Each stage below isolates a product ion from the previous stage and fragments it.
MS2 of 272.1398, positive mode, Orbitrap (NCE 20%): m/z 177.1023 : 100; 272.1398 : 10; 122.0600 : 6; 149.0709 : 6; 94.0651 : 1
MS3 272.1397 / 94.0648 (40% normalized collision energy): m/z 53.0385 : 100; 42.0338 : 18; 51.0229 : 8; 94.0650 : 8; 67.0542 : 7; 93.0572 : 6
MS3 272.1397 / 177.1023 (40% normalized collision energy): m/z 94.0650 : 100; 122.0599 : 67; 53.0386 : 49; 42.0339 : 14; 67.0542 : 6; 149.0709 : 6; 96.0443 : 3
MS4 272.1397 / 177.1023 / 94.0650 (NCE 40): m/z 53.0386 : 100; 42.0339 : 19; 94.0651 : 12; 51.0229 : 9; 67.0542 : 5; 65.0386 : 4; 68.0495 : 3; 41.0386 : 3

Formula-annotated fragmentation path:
C15H18N3O2+, minus C9H10N2O2 gives C6H8N+
C15H18N3O2+, minus C5H5NO gives C10H13N2O+, minus C4H5NO gives C6H8N+
What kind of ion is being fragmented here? [M+H]+. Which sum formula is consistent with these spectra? C15H17N3O2. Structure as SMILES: CCN(C(=O)c1oc(C2CC2)nc1C)c1ccncc1.
